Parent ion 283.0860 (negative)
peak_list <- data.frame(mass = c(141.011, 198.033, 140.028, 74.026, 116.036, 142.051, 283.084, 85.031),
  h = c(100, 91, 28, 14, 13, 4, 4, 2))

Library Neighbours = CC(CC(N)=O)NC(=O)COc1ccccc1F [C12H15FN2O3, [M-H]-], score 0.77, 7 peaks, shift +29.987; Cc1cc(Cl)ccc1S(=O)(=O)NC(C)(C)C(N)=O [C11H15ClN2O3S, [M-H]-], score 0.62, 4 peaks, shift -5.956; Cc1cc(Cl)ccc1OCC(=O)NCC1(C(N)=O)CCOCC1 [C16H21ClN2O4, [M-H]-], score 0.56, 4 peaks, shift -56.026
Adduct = [M-H]-
Formula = C13H17ClN2O3
Fragments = 198.033 C9H9ClNO2-; 141.011 C7H6ClO-; 140.028 C7H7ClN-
Smiles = Cc1cc(Cl)ccc1OCC(=O)NC(C)CC(N)=O
Instrument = Bruker timsTOF Pro 2
Collision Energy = 20 eV
Ccs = 166.3
